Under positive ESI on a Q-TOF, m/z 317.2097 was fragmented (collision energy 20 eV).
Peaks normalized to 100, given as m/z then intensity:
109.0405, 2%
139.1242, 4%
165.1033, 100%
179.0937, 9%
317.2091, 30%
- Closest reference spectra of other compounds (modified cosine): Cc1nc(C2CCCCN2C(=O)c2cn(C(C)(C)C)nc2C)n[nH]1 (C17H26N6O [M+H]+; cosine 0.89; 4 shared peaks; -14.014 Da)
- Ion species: [M+H]+
- Monoisotopic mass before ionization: 316.2012
- Molecular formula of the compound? C16H24N6O
- IHD? 8
- Substructure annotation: amide; pyrrolidine; pyrazole
- Propose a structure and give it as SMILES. CCCCn1cc(C(=O)N2CCCC2c2n[nH]c(C)n2)c(C)n1
